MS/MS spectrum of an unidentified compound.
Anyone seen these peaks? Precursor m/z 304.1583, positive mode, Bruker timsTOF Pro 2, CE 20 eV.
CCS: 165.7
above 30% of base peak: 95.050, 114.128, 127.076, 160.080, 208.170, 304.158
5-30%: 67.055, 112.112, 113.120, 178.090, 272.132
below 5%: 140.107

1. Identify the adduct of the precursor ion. [M+H]+
2. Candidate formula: C14H25NO4S
3. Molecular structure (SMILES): COC(=O)C1CCCC1S(=O)(=O)N1CC(C)CC(C)C1
